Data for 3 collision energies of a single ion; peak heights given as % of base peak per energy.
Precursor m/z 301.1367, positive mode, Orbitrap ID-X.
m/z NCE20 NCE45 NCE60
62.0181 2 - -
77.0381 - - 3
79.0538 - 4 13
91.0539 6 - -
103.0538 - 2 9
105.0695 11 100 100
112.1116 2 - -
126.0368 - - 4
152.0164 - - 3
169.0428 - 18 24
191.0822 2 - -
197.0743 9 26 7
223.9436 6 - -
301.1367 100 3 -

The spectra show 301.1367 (C17H21N2OS+) as the strongest signal at low energy, with 105.0695 (C8H9+) taking its place at high energy.
- Precursor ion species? [M+H]+
- Write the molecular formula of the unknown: C17H20N2OS
- Can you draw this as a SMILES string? CCSc1nc(=O)n(CCc2ccccc2)c2c1CCC2
